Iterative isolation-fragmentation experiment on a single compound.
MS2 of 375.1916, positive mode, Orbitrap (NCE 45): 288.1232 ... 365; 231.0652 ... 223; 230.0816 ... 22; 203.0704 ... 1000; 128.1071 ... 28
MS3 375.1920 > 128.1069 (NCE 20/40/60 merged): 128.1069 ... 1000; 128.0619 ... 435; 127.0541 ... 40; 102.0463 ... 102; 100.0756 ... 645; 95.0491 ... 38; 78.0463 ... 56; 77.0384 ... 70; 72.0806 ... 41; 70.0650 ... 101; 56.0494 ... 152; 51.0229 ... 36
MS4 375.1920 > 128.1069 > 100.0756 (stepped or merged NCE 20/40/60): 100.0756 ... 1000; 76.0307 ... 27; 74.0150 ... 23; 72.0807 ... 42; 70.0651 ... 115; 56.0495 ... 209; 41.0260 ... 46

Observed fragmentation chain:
C20H27N2O5+ -(C13H13NO4)-> C7H14NO+ -(C2H4)-> C5H10NO+
Question: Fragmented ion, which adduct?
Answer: [M+H]+
Question: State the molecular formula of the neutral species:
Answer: C20H26N2O5
Question: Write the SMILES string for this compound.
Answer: O=c1oc2c(C)c(O)ccc2c(C)c1CC(=O)NCCCN1CCOCC1
